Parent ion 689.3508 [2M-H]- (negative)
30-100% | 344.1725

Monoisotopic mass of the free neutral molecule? 345.1801. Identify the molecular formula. C17H23N5O3. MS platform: Bruker timsTOF Pro 2. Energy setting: 20 eV. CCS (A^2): 260.5.
